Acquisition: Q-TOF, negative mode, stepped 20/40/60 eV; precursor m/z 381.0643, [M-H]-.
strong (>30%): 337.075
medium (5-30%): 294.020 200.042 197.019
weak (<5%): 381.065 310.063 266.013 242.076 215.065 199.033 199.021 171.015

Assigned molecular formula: C16H13F3N4O2S. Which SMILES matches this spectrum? CC(C)n1ncc2c(C(=O)O)cc(C=Cc3cnc(C(F)(F)F)s3)nc21.
